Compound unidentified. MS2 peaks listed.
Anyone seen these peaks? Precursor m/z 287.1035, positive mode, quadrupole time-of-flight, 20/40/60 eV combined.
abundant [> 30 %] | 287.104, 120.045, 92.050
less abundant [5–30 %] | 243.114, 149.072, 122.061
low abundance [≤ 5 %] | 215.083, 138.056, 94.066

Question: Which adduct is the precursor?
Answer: [M+H]+
Question: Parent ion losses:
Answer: CO2 (carbon dioxide) to 243.114
Question: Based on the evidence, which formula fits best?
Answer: C15H14N2O4
Question: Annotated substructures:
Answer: carboxylic acid, amide, pyridine, furan
Question: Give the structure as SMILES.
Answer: C1CN(C(=O)c2cnccc2C)C(C(=O)O)c2ccoc21
